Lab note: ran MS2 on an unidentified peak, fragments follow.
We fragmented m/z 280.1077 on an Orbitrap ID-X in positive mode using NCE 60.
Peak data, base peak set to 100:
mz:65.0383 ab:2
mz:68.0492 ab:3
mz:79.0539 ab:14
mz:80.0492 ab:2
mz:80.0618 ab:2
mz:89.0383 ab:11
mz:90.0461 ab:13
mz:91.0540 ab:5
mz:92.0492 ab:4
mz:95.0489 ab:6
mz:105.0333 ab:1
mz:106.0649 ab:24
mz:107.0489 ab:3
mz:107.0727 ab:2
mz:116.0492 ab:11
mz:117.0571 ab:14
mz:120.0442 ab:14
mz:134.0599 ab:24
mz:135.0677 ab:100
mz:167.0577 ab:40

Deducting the [M+H]+ adduct from the precursor gives 280.1077 - 1.0073 = 279.1004 Da.
Q: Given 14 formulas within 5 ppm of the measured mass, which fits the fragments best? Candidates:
C16H13N3O2 -1.3 ppm, 86%
C7H15FN7O2P -1.7 ppm, 86%
C9H10FN9O +4.3 ppm, 86%
Candidate C16H13N3O2 preferred (-1.3 ppm, RDBE 12); candidates such as C9H10FN9O achieve the same coverage only with more heteroatom kinds.
Assign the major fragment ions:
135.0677 C8H9NO+, loss of C8H5N2O
134.0599 C8H8NO+, loss of C8H6N2O
120.0442 C7H6NO+, loss of C9H8N2O
117.0571 C8H7N+, loss of C8H7N2O2
116.0492 C8H6N+, loss of C8H8N2O2
106.0649 C7H8N+, loss of C9H6N2O2
92.0492 C6H6N+, loss of C10H8N2O2
79.0539 C6H7+, loss of C10H7N3O2
Observed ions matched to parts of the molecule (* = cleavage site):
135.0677 *c1cc(C2CC2)[nH]c(=O)c1
134.0599 *c1cc(C2CC2)[nH]c(=O)c1
79.0539 *c1ccccc1
The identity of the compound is O=c1cc(-c2nc(-c3ccccc3)no2)cc(C2CC2)[nH]1, formula C16H13N3O2.
